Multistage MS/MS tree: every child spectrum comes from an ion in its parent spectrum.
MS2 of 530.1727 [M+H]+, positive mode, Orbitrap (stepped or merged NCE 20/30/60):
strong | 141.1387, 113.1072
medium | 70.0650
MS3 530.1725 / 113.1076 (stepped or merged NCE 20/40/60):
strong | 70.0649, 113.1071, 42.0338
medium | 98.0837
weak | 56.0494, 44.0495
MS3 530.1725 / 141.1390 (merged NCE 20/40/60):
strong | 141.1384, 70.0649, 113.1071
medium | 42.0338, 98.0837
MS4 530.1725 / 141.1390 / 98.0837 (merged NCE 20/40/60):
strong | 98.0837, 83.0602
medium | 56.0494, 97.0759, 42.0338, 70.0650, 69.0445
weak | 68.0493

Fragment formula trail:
C26H30Cl2N5O3+, minus C20H17Cl2N3O3 gives C6H13N2+
C26H30Cl2N5O3+, minus C18H13Cl2N3O3 gives C8H17N2+, minus C3H7 gives C5H10N2+
Formula	C26H29Cl2N5O3
Smiles	O(C)c1cc(Nc2c(C#N)cnc3cc(OCCCN4CCN(C)CC4)c(OC)cc23)c(Cl)cc1Cl
Name	Bosutinib
